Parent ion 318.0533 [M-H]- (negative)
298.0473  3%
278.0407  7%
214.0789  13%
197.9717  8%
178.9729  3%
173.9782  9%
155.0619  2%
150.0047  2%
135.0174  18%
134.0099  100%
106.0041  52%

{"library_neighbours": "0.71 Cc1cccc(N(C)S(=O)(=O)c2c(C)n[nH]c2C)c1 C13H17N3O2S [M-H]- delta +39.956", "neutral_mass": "319.0602", "candidate_formulas": "C12H12F3N3O2S (+1.1 ppm), C9H19ClNO7P (+5.7 ppm), C18H10FN3S (+8.2 ppm); 73 CHNOPSFCl formulas within 10 ppm", "formula": "C12H12F3N3O2S", "fragments": "298.0473 C12H10F2N3O2S-, 278.0407 C12H9FN3O2S-, 197.9717 C4HF3N2O2S-, 173.9782 C4HFN3O2S-, 135.0174 C4H2F3N2-", "neutral_losses": "FH (hydrogen fluoride) to 298.0473", "groups": "aniline nitrogen, sulfonamide, benzene ring, pyrazole, trifluoromethyl", "smiles": "Cc1ccc(C)c(NS(=O)(=O)c2c[nH]nc2C(F)(F)F)c1", "instrument": "Bruker timsTOF Pro 2", "collision_energy": "40 eV", "ccs": "159.7"}
